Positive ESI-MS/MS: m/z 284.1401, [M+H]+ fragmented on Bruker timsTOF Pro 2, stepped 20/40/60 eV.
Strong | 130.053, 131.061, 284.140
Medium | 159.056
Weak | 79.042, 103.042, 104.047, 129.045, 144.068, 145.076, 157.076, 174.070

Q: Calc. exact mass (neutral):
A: 283.1321
Q: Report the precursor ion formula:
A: C16H18N3O2+
Q: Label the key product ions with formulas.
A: 159.056 C9H7N2O+, 131.061 C8H7N2+, 130.053 C8H6N2+, 129.045 C8H5N2+, 103.042 C7H5N+
Q: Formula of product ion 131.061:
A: C8H7N2+
Q: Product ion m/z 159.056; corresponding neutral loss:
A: C7H11NO
Q: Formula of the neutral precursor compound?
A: C16H17N3O2
Q: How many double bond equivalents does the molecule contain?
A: 10
Q: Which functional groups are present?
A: amide, pyridine
Q: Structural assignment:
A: O=C(c1cnc2cnccc2c1)N1CCOCC2(CC2)C1
Q: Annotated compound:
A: 3-{5-oxa-8-azaspiro[2.6]nonane-8-carbonyl}-1,7-naphthyridine
